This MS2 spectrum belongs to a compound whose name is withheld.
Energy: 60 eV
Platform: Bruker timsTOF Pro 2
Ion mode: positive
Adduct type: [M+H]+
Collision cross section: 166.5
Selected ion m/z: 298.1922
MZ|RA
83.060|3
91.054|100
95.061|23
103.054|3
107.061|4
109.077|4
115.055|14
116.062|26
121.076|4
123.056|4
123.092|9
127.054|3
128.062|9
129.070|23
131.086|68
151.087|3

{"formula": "C18H23N3O", "smiles": "Cn1ccnc1C1OCCC1NC1CCc2ccccc2C1"}
